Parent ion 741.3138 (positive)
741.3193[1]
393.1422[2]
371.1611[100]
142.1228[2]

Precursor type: [2M+H]+. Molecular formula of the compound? C20H22N2O5. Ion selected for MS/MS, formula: C40H45N4O10+. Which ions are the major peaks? 371.1611 C20H23N2O5+. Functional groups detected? ester; amide; benzene ring; pyridine; morpholine. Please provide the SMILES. O=C(OCC(=O)N1CCOC2CCCCC21)c1cc2ccccc2c(=O)[nH]1. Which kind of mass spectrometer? Bruker timsTOF Pro 2. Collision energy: 20 eV. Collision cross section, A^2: 266.3.
